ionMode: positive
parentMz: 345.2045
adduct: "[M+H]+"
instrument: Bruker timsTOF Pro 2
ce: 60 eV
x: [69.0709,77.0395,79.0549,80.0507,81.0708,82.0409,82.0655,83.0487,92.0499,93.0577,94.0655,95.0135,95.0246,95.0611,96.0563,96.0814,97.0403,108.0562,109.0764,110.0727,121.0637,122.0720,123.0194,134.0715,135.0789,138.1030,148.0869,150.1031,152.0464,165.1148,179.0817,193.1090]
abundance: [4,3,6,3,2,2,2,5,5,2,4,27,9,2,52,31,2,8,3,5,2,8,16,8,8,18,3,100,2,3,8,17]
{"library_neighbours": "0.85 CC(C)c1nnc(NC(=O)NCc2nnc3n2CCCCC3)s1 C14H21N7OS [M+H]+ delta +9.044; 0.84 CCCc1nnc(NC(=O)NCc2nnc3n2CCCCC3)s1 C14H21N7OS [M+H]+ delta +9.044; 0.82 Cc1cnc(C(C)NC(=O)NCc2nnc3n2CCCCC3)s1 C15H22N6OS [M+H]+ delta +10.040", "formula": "C17H24N6O2", "smiles": "CCCCn1nc(C(=O)NCc2nnc3n2CCCCC3)ccc1=O"}
